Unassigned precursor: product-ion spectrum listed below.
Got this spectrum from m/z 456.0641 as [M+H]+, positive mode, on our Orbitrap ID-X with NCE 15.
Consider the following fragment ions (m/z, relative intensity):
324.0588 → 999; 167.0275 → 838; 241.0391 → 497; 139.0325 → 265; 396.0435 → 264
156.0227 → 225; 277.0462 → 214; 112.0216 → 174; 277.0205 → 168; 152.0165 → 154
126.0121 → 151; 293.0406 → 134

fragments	396.0435 C14H14N5O5S2+, 324.0588 C12H14N5O2S2+, 241.0391 C8H9N4O3S+, 167.0275 C7H7N2OS+, 156.0227 C5H6N3OS+
formula	C16H17N5O7S2
groups	carboxylic acid; ester; amide; lactam; aniline nitrogen; thioether; thiazole
smiles	CON=C(C(=O)NC1C(=O)N2C(C(=O)O)=C(COC(C)=O)CSC12)c1csc(N)n1
name	cefotaxime
reported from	Melodinus khasianus, Melodinus cochinchinensis
